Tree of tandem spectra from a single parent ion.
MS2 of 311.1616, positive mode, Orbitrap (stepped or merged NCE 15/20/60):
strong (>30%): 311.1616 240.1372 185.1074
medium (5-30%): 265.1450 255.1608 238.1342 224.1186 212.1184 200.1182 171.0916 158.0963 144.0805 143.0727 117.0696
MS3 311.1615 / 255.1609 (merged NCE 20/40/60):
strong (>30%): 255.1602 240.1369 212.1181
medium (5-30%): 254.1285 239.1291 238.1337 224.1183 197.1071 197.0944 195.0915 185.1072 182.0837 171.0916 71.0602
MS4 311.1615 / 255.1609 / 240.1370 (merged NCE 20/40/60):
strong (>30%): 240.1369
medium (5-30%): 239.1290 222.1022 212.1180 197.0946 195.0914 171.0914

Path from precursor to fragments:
C16H19N6O+, minus CN2O gives C15H19N4+, minus CH3 gives C14H16N4+
1. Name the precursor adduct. [M+H]+
2. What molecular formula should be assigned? C16H18N6O
3. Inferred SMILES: Cn1cc(C(=O)NCCc2ccc(-c3cnn(C)c3)cc2)nn1
